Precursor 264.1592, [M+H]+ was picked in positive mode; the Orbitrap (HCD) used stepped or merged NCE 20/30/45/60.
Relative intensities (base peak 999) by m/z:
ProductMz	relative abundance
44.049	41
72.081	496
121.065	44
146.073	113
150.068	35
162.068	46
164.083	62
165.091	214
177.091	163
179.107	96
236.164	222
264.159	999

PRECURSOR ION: C15H22NO3+
FRAGMENTS: 236.164 C14H22NO2+, 177.091 C11H13O2+, 165.091 C10H13O2+, 146.073 C10H10O+, 72.081 C4H10N+
FORMULA: C15H21NO3
RDBE: 6
GROUPS: lactam, methoxy, benzene ring
SMILES: CCCN1CCc2cc(OC)c(OC)cc2CC1=O
